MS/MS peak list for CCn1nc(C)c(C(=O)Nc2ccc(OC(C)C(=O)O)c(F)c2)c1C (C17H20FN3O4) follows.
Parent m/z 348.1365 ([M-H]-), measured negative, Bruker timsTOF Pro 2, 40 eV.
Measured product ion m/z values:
276.115=100 = C14H15FN3O2-
125.028=35 = C6H4FNO-
227.070=28
256.110=19
300.137=5
152.015=4 = C7H3FNO2-
150.056=3 = C8H8NO2-
241.086=3
228.115=3 = C13H14N3O-
248.085=2 = C12H11FN3O2-
CCS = 176.5
